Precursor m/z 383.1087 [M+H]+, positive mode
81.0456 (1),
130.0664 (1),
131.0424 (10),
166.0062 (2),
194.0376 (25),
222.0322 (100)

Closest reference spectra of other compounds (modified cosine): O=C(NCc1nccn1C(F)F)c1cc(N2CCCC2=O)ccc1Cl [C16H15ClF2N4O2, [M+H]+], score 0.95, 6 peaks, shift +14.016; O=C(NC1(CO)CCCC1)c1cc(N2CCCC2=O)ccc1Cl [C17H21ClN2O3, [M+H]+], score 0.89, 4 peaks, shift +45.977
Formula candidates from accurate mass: C17H17ClF2N4O2 (+1.6 ppm), C13H15F5N6S (+4.0 ppm), C15H23ClO9 (-4.3 ppm), C9H18ClF3N6O5 (+9.1 ppm), C13H19F5O7 (-9.6 ppm); 164 CHNOPSFCl formulas within 10 ppm
Predicted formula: C17H17ClF2N4O2
What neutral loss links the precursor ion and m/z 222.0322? C6H9F2N3
Give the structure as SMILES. CN(Cc1nccn1C(F)F)C(=O)c1cc(N2CCCC2=O)ccc1Cl
What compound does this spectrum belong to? 2-chloro-N-{[1-(difluoromethyl)-1H-imidazol-2-yl]methyl}-N-methyl-5-(2-oxopyrrolidin-1-yl)benzamide
Instrument: Bruker timsTOF Pro 2
Collision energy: 40 eV
CCS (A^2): 176.2
